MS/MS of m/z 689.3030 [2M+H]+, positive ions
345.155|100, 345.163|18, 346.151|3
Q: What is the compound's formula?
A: C17H20N4O4
Q: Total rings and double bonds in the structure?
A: 10
Q: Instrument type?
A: Bruker timsTOF Pro 2
Q: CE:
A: 20 eV
